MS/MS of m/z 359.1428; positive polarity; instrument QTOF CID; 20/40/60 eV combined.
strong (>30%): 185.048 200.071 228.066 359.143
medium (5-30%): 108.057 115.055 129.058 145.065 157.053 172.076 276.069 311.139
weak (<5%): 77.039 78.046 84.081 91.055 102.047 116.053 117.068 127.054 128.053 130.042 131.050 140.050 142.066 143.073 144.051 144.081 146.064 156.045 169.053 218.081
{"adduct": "[M+H]+", "precursor_ion": "C19H23N2O3S+", "formula": "C19H22N2O3S", "groups": "amide, methoxy, thioether, benzene ring, pyridine, piperidine", "smiles": "COc1cccc(Oc2ccc(C(=O)N3CCC(SC)CC3)nc2)c1"}
